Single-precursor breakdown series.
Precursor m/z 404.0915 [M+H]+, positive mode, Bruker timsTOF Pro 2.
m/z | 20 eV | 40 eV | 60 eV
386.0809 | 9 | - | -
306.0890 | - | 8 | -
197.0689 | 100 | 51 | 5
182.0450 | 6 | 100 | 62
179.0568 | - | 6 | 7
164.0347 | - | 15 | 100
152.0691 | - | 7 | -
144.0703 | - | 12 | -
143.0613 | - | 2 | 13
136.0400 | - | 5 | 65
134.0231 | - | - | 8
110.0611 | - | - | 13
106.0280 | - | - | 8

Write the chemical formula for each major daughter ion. 182.0450 C8H8NO4+; 164.0347 C8H6NO3+; 143.0613 C9H7N2+; 136.0400 C7H6NO2+. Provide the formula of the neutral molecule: C18H17N3O6S. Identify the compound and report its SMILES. COc1cc(C(=O)O)cc(NS(=O)(=O)c2cnn(-c3ccccc3)c2)c1OC.
